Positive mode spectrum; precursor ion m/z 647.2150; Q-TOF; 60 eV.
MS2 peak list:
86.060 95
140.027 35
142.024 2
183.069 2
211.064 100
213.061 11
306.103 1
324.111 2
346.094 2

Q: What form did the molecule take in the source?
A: [2M+H]+
Q: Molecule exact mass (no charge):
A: 323.1037
Q: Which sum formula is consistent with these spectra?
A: C15H18ClN3O3
Q: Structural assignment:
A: O=C(NC1CCN(c2ccccc2Cl)C1=O)C1COCCN1
Q: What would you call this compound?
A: N-[1-(2-chlorophenyl)-2-oxopyrrolidin-3-yl]morpholine-3-carboxamide
